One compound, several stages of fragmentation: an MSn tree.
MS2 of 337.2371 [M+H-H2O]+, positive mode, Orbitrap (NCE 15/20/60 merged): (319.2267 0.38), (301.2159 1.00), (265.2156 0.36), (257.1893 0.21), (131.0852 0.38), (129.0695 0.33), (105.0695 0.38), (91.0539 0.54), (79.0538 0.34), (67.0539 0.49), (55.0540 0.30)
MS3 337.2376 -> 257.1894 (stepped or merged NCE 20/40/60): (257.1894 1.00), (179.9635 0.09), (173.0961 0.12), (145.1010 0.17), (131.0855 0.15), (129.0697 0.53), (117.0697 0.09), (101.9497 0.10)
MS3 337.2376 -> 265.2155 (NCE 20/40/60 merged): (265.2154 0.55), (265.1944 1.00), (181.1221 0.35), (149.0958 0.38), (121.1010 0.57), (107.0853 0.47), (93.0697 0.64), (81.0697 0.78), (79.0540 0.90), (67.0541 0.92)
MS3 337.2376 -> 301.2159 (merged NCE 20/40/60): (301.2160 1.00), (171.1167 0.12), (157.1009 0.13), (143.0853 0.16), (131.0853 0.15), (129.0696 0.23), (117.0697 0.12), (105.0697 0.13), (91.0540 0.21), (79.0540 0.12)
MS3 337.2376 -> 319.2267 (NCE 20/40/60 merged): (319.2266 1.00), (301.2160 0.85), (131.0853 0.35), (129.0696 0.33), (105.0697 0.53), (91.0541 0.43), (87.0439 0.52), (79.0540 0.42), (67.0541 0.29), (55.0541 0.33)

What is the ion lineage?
C20H33O4+ -(C2H8O3)-> C18H25O+
C20H33O4+ -(C3H4O2)-> C17H29O2+
C20H33O4+ -(H4O2)-> C20H29O2+
C20H33O4+ -(H2O)-> C20H31O3+
1. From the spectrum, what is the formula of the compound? C20H34O5
2. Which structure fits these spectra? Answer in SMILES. C1(O)CC(O)C(CC=CCCCC(=O)O)C1C=CC(O)CCCCC
3. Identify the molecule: (Z)-7-[(1R,3R,5S)-3,5-dihydroxy-2-[(E,3S)-3-hydroxyoct-1-enyl]cyclopentyl]hept-5-enoic acid
4. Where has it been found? Larix sibirica, Homo sapiens, Allium sativum and others
